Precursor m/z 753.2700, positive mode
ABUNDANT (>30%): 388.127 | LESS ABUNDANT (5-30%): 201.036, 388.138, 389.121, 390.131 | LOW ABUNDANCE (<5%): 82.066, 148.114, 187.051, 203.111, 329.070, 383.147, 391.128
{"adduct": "[2M+Na]+", "formula": "C17H23N3O4S", "smiles": "CNC(=O)c1cc(S(=O)(=O)N(C)CC(O)Cc2ccccc2)cn1C", "instrument": "Bruker timsTOF Pro 2", "collision_energy": "60 eV", "ccs": "272.7"}
